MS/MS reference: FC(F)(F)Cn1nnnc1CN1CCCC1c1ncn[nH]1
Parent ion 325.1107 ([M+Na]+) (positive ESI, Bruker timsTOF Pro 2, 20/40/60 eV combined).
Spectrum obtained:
65.040 | 0.034 (C5H5+)
82.064 | 0.070 (C3H9NNa+)
82.067 | 0.053 (C5H8N+)
118.041 | 0.041 (C6H4N3+)
120.058 | 0.086
122.071 | 0.942 (C6H8N3+)
123.062 | 0.060
123.079 | 0.033
151.098 | 1.000 (C7H11N4+)
173.076 | 0.052
173.083 | 0.076
174.075 | 0.035 (C6H9N5Na+)
174.086 | 0.184
297.101 | 0.052
325.110 | 0.790 (C10H13F3N8Na+)
